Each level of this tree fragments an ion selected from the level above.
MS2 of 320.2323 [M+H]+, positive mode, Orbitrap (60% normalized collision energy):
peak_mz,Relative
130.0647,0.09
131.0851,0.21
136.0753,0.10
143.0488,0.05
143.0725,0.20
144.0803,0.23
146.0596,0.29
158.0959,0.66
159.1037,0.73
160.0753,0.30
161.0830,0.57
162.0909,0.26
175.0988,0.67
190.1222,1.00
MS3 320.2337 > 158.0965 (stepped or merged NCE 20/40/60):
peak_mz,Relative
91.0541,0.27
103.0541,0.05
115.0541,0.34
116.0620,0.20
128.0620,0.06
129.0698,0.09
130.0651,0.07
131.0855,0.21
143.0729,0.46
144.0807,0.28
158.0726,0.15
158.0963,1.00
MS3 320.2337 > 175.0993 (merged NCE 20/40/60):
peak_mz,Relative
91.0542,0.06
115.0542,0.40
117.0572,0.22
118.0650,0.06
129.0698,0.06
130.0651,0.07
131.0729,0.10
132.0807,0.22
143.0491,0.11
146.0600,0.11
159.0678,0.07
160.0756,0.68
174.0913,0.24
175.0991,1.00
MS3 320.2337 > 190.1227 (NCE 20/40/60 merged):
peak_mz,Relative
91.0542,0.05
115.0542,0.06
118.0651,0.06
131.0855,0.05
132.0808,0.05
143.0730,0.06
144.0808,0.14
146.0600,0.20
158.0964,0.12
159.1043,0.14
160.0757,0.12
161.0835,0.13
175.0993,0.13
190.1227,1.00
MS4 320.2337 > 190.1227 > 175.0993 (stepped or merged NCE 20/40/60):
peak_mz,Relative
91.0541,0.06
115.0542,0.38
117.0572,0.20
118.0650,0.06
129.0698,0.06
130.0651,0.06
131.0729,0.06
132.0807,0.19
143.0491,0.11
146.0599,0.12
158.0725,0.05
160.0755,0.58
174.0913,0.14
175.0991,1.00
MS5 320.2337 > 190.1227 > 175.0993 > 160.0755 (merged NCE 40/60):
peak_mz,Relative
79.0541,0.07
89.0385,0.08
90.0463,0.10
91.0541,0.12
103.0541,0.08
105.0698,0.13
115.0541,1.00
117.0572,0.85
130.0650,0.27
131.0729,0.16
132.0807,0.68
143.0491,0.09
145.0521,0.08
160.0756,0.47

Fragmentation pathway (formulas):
C18H30N3O2+ -(C7H18N2O2)-> C11H12N+
C18H30N3O2+ -(C7H17N2O)-> C11H13NO+
C18H30N3O2+ -(C6H14N2O)-> C12H16NO+ -(CH3)-> C11H13NO+ -(CH3)-> C10H10NO+
Question: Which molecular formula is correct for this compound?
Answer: C18H29N3O2
Question: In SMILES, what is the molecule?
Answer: COc1c(N)ccc2c1CCCC(N1CCN(CCO)CC1)C2
